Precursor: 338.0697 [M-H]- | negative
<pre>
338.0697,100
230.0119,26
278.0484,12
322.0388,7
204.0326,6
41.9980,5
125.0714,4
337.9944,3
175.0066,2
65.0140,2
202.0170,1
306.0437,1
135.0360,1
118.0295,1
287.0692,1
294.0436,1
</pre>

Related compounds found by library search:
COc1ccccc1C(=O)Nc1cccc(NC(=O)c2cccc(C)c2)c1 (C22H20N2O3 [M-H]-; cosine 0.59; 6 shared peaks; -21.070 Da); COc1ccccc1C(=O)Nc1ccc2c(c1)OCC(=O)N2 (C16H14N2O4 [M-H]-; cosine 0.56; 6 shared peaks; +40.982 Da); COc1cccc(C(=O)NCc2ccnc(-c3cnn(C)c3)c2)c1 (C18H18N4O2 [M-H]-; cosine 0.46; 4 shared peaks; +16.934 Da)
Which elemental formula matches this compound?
C18H14ClN3O2
Main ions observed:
322.0388 C17H9ClN3O2-; 278.0484 C16H9ClN3-; 230.0119 C11H5ClN3O-; 204.0326 C10H7ClN3-; 41.9980 CNO-
What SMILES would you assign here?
COc1ccccc1C(=O)Nc1cnc(-c2ccc(Cl)cc2)nc1
Instrument:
Orbitrap ID-X
Collision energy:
stepped or merged NCE 20/45/60
